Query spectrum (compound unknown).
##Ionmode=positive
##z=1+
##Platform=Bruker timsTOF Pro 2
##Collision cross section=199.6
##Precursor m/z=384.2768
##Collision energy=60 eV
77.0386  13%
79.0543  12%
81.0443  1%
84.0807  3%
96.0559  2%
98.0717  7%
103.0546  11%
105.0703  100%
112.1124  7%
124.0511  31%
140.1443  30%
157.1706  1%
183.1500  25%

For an [M+H]+ ion, the uncharged species has mass 384.2768 - 1.0073 = 383.2695 Da.
Candidates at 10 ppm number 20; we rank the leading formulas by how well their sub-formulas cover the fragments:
C19H34FN5O2 -0.3 ppm, 86%
C20H38N3O2P -1.7 ppm, 86%
C22H33N5O +2.6 ppm, 86%
C19H37N5OS -6.2 ppm, 86%
Fragment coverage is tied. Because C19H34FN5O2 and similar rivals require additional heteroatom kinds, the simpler C22H33N5O is chosen (+2.6 ppm; RDBE 9).
Fragment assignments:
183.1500 C10H19N2O+, loss of C12H15N3
140.1443 C9H18N+, loss of C13H16N4O
124.0511 C5H6N3O+, loss of C17H28N2
112.1124 C7H14N+, loss of C15H20N4O
105.0703 C8H9+, loss of C14H25N5O
103.0546 C8H7+, loss of C14H27N5O
98.0717 C4H8N3+, loss of C18H26N2O
79.0543 C6H7+, loss of C16H27N5O
77.0386 C6H5+, loss of C16H29N5O; phenyl
Structural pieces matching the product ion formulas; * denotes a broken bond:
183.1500 *C(=O)NCCC1CCN(CC)CC1
140.1443 *CCC1CCN(CC)CC1
124.0511 *C(=O)Nc1nn(*)cc1C
112.1124 *C1CCN(CC)CC1
Result: 1-[2-(1-ethylpiperidin-4-yl)ethyl]-3-[4-methyl-1-(1-phenylethyl)-1H-pyrazol-3-yl]urea | C22H33N5O | CCN1CCC(CCNC(=O)Nc2nn(C(C)c3ccccc3)cc2C)CC1
